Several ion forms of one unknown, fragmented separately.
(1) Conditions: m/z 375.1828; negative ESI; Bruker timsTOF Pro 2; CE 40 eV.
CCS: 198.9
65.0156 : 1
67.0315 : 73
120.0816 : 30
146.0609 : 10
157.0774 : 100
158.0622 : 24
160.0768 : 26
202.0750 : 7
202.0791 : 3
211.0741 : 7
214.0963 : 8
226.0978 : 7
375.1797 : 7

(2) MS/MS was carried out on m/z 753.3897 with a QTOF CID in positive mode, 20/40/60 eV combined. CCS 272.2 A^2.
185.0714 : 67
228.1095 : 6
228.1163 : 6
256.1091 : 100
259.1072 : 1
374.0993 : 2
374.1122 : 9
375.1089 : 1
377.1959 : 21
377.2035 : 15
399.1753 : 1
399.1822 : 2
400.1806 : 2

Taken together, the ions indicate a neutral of 376.1901 from 375.1828 as [M-H]-; 376.1912 from 753.3897 as [2M+H]+.
Formula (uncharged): C22H24N4O2. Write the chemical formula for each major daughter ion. from the [2M+H]+ precursor, 377.1959 C22H25N4O2+, 256.1091 C14H14N3O2+, 185.0714 C11H9N2O+. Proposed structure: Cc1cccc(C)c1NC(=O)CN(C)C(=O)c1ccc(Cn2cccn2)cc1.
